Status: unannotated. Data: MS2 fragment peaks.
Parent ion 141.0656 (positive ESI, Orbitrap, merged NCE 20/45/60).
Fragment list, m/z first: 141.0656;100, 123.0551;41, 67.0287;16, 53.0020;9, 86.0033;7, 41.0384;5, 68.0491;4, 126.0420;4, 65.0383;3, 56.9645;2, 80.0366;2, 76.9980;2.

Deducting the [M+H]+ adduct from the precursor gives 141.0656 - 1.0073 = 140.0583 Da.
Only C6H8N2O2 is consistent with the accurate mass at 5 ppm (-1.8 ppm, RDBE 4).
Breaking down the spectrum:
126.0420 C5H6N2O2+, loss of a methyl radical (CH3)
123.0551 C6H7N2O+, loss of water (H2O)
67.0287 C3H3N2+, loss of C3H6O2
The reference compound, CCc1cc(C(=O)O)n[nH]1, has the formula C6H8N2O2.
